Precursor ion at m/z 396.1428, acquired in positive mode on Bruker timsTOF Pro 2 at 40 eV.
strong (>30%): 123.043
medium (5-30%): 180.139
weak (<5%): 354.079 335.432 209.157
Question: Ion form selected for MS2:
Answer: [M+Na]+
Question: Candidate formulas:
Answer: C18H23ClF3N3 (+0.9 ppm), C20H23NO6 (+2.8 ppm), C10H21F6N5O3 (-3.4 ppm), C13H24ClN9S (-7.5 ppm), C13H28FN3O4S2 (+8.2 ppm); 74 CHNOPSFCl formulas within 10 ppm
Question: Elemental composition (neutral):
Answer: C20H23NO6
Question: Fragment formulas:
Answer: 180.139 C11H18NO+, 123.043 C7H7O2+
Question: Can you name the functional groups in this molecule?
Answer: carboxylic acid; amide; methoxy; benzene ring; furan
Question: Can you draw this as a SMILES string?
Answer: COc1cc2c(cc1OC)C(CC(=O)O)N(C(=O)c1cc(C)oc1C)CC2
